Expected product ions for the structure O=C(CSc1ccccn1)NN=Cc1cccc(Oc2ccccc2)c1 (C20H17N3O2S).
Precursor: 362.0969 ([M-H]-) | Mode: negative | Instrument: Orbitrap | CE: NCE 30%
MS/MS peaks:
BIG PEAKS (above 30% of base peak)	288.1144
MID-SIZE PEAKS (5-30%)	93.0454 / 110.0065 / 167.0278
SMALL PEAKS (below 5%)	211.0883
